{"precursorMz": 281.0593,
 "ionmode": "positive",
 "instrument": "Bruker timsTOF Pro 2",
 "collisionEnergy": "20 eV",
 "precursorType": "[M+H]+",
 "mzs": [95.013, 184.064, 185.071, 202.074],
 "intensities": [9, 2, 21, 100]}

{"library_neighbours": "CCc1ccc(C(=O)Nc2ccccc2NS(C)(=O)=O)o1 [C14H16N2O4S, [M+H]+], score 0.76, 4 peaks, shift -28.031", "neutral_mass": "280.0518", "formula": "C12H12N2O4S", "name": "N-(2-methanesulfonamidophenyl)furan-2-carboxamide", "smiles": "O=S(C)(=O)Nc1ccccc1NC(=O)c1ccco1"}
